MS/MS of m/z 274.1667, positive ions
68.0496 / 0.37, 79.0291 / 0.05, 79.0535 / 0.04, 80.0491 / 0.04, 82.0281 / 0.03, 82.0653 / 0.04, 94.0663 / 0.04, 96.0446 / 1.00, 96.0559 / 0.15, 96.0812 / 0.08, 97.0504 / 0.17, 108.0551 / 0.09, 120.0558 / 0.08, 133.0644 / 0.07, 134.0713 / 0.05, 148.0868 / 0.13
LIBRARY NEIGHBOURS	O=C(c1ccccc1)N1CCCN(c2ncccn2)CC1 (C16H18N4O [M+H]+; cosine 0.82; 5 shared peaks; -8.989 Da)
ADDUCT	[M+H]+
NEUTRAL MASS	273.1590
CANDIDATE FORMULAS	C14H19N5O (+1.7 ppm), C13H24ClN3O (-5.0 ppm), C9H19F4N5 (+6.5 ppm), C13H23NO5 (+6.6 ppm), C8H21F2N5O3 (-6.7 ppm); 9 CHNOPSFCl formulas within 10 ppm
FORMULA	C14H19N5O
PRECURSOR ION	C14H20N5O+
FRAGMENTS	148.0868 C8H10N3+; 108.0551 C5H6N3+; 96.0559 C4H6N3+; 96.0446 C5H6NO+; 68.0496 C4H6N+
RDBE	8
GROUPS	tertiary amine, piperidine
SMILES	Cc1cc(CN2CCC(Nc3cccnn3)CC2)on1
INSTRUMENT	Bruker timsTOF Pro 2
COLLISION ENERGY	60 eV
CCS	159.9
